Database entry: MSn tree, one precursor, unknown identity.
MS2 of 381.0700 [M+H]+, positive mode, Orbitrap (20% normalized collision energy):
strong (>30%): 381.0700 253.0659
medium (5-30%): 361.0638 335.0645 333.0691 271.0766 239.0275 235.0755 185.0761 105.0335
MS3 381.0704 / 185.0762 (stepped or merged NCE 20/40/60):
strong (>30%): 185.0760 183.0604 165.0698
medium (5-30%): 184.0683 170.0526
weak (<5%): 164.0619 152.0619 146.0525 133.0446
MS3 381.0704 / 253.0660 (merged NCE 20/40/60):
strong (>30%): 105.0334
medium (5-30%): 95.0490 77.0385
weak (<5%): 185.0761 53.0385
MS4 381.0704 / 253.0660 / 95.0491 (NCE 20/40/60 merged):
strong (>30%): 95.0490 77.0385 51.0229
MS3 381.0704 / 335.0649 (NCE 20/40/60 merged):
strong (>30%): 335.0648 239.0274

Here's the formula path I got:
C20H14FN2O3S+, minus C4H4N2OS gives C16H10FO2+
C20H14FN2O3S+, minus CH2O2 gives C19H12FN2OS+
Q: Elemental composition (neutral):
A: C20H13FN2O3S
Q: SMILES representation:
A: N1(c2nccs2)C(=O)C(=O)C(=C(O)c2ccccc2)C1c1ccccc1F
